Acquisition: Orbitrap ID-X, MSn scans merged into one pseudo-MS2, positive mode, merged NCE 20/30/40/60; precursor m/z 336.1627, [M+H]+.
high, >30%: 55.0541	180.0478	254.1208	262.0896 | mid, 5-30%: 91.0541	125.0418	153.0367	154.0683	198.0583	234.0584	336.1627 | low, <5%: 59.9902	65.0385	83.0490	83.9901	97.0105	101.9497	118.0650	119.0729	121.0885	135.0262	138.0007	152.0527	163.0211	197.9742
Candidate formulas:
C18H25NO3S (-0.3 ppm), C16H19F2N5O (-1.0 ppm), C12H26N5O2PS (+2.8 ppm), C13H25F4NO2S (+3.6 ppm); 18 CHNOPSFCl formulas within 5 ppm
State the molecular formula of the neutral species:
C18H25NO3S
Formula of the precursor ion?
C18H26NO3S+
Main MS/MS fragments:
262.0896 C14H16NO2S+, 254.1208 C13H20NO2S+, 198.0583 C9H12NO2S+, 180.0478 C9H10NOS+, 55.0541 C4H7+
What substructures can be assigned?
ester, amide, thiophene
Which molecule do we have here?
butyl 2-[(cyclobutylcarbonyl)amino]-4,5,6,7-tetrahydro-1-benzothiophene-3-carboxylate
Connectivity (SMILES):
s1c2c(c(C(=O)OCCCC)c1NC(=O)C1CCC1)CCCC2
